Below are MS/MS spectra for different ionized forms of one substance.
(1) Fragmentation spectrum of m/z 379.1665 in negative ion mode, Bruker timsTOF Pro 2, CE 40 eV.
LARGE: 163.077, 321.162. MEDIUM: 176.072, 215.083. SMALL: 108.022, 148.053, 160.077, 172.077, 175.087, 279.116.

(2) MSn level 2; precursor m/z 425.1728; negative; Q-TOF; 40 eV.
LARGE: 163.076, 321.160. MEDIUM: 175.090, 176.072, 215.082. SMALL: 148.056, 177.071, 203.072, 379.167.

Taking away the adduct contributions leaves 380.1738 from 379.1665 as [M-H]-, 380.1746 from 425.1728 as [M+HCOO]-.
formula: C22H24N2O4
fragments: from the [M+HCOO]- precursor, 321.160 C20H21N2O2-, 215.082 C12H11N2O2-, 176.072 C10H10NO2-, 175.090 C10H11N2O-, 163.076 C10H11O2-
smiles: CC1(C)Cc2cccc(OCC(=O)Nc3ccc4c(c3)CCCC(=O)N4)c2O1
